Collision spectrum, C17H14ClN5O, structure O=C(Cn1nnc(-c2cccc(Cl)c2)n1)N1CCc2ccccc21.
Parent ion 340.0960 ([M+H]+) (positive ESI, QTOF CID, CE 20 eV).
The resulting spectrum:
strong (>30%): 132.082 [C9H10N+] 160.076 [C10H10NO+] 340.097 [C17H15ClN5O+]
medium (5-30%): 118.066 [C8H8N+] 146.061 [C9H8NO+] 255.070 284.096 312.090
weak (<5%): 167.038 256.076 297.079
Collision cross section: 186.0
